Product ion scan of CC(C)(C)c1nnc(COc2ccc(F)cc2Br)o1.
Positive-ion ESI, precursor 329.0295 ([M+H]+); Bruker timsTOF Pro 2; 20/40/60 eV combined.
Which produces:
M/Z|Height|Ion
69.0703|4|
98.0846|9|C5H10N2+
125.0717|19|
140.0953|100|C7H12N2O+
250.1121|11|C13H15FN2O2+
329.0300|22|C13H15BrFN2O2+
Ion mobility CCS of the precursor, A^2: 166.6
